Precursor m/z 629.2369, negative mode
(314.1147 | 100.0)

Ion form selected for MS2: [2M-H]-
Predicted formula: C16H17N3O4
Formula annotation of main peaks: 314.1147 C16H16N3O4-
Which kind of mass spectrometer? Bruker timsTOF Pro 2
Which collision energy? 20 eV
CCS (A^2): 246.0
